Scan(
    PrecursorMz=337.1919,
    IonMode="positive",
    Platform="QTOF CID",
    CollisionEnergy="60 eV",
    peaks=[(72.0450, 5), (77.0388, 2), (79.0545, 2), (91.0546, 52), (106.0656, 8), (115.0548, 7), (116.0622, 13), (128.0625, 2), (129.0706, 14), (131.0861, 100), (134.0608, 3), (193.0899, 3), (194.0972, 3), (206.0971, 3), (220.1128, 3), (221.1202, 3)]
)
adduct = [M+H]+
formula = C21H24N2O2
smiles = c1cccc2c1C(C(=O)Nc1cc(C(=O)N(C)C)ccc1C)CCC2
